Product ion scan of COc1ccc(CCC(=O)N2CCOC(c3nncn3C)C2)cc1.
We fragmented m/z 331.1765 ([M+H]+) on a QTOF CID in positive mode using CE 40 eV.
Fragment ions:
72.045 3 C3H6NO+
84.056 18 C3H6N3+
86.060 18 C4H8NO+
96.056 3 C4H6N3+
98.072 15 C4H8N3+
114.067 6 C4H8N3O+
121.066 43 C8H9O+
126.067 2 C5H8N3O+
140.082 4 C6H10N3O+
169.109 100 C7H13N4O+
Ion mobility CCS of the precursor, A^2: 166.7
